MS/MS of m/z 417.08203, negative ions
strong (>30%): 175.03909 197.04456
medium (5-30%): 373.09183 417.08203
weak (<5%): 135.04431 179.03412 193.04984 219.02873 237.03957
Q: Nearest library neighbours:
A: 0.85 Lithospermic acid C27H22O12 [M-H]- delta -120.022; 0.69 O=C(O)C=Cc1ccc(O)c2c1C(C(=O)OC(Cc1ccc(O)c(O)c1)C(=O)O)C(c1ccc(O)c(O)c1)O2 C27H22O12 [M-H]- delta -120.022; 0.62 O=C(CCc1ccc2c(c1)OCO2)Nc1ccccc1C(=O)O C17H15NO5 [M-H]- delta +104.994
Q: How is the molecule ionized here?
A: [M-H]-
Q: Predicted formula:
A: C20H18O10
Q: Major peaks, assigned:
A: 373.09183 C19H17O8-, 237.03957 C11H9O6-, 197.04456 C9H9O5-, 179.03412 C9H7O4-, 175.03909 C10H7O3-
Q: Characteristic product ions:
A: 179.03412 = caffeate
Q: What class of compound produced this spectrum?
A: Phenylpropanoids and polyketides > Cinnamic acids and derivatives
Q: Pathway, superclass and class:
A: Shikimates and Phenylpropanoids / Phenylpropanoids (C6-C3)
Q: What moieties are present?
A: carboxylic acid; ester; phenol; benzene ring
Q: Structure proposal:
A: OC(=O)C(Cc1ccc(O)c(O)c1)OC(=O)C=Cc1ccc(O)c(O)c1CC(=O)O
Q: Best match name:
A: Salvianolic acid D
Q: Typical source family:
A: Lamiaceae
Q: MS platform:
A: Orbitrap ID-X
Q: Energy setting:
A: 20% (normalized)
